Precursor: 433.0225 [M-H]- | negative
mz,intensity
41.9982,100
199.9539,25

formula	C17H12Cl2N6O4
diagnostic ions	41.9982 = cyanate
class	Ethers
groups	nitrile, benzene ring, aryl chloride
smiles	CC(C)c1cc(Oc2c(Cl)cc(-n3nc(C#N)c(=O)[nH]c3=O)cc2Cl)n[nH]c1=O
name	Resmetirom
instrument	Orbitrap ID-X
collision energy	NCE 60
